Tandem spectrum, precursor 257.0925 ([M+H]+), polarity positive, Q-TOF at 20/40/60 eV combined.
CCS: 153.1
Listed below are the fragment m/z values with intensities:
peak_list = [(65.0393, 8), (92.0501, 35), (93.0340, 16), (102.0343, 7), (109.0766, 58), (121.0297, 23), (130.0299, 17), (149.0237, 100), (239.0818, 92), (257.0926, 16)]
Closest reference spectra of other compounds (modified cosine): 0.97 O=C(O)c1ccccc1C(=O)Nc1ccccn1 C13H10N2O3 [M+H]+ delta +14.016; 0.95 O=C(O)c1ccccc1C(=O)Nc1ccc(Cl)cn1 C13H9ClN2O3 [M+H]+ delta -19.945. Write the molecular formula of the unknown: C14H12N2O3. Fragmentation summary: 239.0818 C14H11N2O2+, 149.0237 C8H5O3+, 121.0297 C7H5O2+, 109.0766 C6H9N2+, 92.0501 C6H6N+. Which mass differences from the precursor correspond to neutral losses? H2O (water) to 239.0818. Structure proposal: c1ccc(C(=O)Nc2cccc(C)n2)c(C(=O)O)c1.
